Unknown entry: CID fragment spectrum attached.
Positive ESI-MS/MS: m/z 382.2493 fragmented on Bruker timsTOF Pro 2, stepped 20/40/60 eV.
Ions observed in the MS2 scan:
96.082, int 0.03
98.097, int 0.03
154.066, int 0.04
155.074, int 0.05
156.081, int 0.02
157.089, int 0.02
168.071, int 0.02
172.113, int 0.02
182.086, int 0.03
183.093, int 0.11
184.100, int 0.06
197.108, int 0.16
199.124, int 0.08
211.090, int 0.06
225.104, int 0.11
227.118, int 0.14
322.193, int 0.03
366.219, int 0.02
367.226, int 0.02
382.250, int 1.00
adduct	[M+H]+
formula	C23H31N3O2
smiles	CN(C)c1ccc(-c2cncc(C(=O)N3CCCC(OCCC)CC3)c2)cc1
